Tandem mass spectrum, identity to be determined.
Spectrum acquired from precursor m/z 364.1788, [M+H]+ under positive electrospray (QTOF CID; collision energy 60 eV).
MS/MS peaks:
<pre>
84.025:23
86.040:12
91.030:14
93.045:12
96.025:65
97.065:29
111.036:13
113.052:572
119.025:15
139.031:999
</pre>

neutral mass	363.1707
fragments	139.031 C6H4FN2O+; 113.052 C5H6FN2+; 96.025 C5H3FN+
formula	C17H22FN5O3
rdbe	9
smiles	CC(C)c1noc(C(NC(=O)Nc2ccncc2F)C2CCOCC2)n1
